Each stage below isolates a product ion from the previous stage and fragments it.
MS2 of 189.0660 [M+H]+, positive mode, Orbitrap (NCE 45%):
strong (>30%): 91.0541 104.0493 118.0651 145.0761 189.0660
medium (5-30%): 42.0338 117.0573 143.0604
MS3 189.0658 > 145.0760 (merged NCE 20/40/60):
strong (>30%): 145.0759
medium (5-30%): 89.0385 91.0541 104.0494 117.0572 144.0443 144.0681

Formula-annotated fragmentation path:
C10H9N2O2+ -(CO2)-> C9H9N2+
formula	C10H8N2O2
smiles	O=C(O)c1ccc(-n2ccnc2)cc1
name	4-(1H-Imidazol-1-yl)benzoic acid
